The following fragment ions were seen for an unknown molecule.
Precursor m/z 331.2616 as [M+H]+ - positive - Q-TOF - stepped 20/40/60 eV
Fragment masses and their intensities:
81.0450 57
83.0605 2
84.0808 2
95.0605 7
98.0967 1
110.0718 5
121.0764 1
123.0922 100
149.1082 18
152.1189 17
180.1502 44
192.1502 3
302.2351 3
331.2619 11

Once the [M+H]+ adduct is accounted for, M = 331.2616 - 1.0073 = 330.2543 Da.
How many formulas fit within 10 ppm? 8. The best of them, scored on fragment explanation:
C15H31FN6O 0.0 ppm, 90%
C17H35ClN4 -2.1 ppm, 2%
C18H30N6 +3.4 ppm, 100%
C15H34N6S -6.8 ppm, 90%
C18H30N6 was retained as the molecular formula: +3.4 ppm, RDBE 7, best fragment agreement.
Interpreting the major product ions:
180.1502 C10H18N3+, loss of C8H13N3
152.1189 C8H14N3+, loss of C10H17N3
149.1082 C9H13N2+, loss of C9H18N4
123.0922 C7H11N2+, loss of C11H20N4
81.0450 C4H5N2+, loss of C14H26N4
Best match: CC(C)n1cc(CNCC2CCCN(C)C2c2ccnn2C)cn1 [C18H30N6]
